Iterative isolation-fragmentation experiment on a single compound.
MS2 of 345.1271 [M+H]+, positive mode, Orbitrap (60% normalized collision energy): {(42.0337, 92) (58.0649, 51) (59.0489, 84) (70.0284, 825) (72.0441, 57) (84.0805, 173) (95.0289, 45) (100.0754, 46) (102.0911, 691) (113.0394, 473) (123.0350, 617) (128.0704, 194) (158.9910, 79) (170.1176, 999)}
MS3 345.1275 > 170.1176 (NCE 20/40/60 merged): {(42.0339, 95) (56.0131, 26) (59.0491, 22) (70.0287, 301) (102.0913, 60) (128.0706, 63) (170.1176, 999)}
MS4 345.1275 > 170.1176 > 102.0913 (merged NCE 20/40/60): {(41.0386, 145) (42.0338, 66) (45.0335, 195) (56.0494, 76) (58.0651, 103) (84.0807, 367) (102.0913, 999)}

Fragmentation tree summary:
C15H22FN2O4S+ -(C6H6FNO2S)-> C9H16NO2+ -(C4H4O)-> C5H12NO+
1. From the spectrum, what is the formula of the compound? C15H21FN2O4S
2. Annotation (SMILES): CC1CN(C(=O)CCCNS(=O)(=O)c2ccc(F)cc2)CCO1
